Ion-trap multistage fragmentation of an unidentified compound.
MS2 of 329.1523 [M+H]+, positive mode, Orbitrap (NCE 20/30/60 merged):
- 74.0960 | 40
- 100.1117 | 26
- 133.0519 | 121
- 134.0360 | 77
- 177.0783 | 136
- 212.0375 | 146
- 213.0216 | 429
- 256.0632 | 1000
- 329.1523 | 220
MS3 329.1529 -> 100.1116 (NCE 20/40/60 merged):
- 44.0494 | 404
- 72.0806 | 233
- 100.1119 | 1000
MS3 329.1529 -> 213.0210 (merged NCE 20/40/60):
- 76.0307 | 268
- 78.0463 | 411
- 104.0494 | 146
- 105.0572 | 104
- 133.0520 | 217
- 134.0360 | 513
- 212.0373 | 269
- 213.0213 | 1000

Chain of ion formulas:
C15H25N2O4S+ -(C9H11NO4S)-> C6H14N+
C15H25N2O4S+ -(C6H16N2)-> C9H9O4S+
FORMULA	C15H24N2O4S
CLASS	Benzenesulfonyl compounds
SMILES	CCN(CC)CCNC(=O)c1cc(S(C)(=O)=O)ccc1OC
NAME	tiapride
